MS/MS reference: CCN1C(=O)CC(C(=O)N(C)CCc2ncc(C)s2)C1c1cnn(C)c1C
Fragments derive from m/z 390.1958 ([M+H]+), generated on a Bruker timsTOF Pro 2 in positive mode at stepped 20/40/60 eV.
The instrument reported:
strong (>30%): 234.125 [C12H16N3O2+] 157.080 [C7H13N2S+] 206.129 [C11H16N3O+]
medium (5-30%): 135.093 [C8H11N2+] 138.056 [C7H8NO2+] 161.072 [C9H9N2O+] 294.128 [C14H20N3O2S+] 152.119 [C8H14N3+] 126.038 [C6H8NS+] 114.038 [C5H8NS+] 133.077 [C8H9N2+] 163.088 [C9H11N2O+]
